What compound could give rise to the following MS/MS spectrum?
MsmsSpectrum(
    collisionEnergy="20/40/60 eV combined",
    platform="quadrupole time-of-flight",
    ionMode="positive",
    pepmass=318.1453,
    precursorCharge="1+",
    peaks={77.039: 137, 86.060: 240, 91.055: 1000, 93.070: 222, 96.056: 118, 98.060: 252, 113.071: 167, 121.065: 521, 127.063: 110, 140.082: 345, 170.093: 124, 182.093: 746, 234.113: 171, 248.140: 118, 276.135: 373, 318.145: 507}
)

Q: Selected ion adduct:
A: [M+H]+
Q: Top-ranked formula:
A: C16H19N3O4
Q: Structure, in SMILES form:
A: Cc1ccc(OCC(=O)N2CCOC(c3noc(C)n3)C2)cc1
